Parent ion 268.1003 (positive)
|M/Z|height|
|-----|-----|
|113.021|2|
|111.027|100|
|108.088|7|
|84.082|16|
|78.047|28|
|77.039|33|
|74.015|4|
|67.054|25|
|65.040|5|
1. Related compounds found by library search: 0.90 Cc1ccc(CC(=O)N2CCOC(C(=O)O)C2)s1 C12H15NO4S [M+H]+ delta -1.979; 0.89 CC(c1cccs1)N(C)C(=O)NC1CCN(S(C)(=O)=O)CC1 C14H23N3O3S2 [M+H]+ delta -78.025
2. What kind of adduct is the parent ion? [M+H]+
3. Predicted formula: C13H17NO3S
4. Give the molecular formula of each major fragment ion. 111.027 C6H7S+, 84.082 C5H10N+, 67.054 C5H7+, 65.040 C5H5+
5. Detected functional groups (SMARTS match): carboxylic acid; amide; thiophene
6. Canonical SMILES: Cc1ccc(CC(=O)N(C2CC2)C(C)C(=O)O)s1
7. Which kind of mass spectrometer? Bruker timsTOF Pro 2
8. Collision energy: 60 eV
9. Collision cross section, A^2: 158.9
